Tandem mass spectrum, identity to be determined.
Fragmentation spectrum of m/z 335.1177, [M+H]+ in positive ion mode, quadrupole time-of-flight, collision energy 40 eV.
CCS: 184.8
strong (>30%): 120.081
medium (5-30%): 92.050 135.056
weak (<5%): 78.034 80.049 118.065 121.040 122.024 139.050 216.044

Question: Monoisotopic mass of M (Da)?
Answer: 334.1100
Question: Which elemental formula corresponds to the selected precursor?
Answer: C15H19N4O3S+
Question: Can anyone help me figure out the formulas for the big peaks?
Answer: 135.056 C7H7N2O+; 120.081 C8H10N+; 92.050 C6H6N+; 78.034 C5H4N+
Question: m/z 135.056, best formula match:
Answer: C7H7N2O+
Question: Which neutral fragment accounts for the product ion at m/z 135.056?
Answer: C8H12N2O2S
Question: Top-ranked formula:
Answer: C15H18N4O3S
Question: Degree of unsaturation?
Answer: 9
Question: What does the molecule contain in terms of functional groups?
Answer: amide, sulfonamide, pyridine
Question: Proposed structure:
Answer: CCC(NC(=O)c1ccc(S(=O)(=O)NC)nc1)c1ccccn1
Question: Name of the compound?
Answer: 6-(methylsulfamoyl)-N-[(1R)-1-(pyridin-2-yl)propyl]pyridine-3-carboxamide
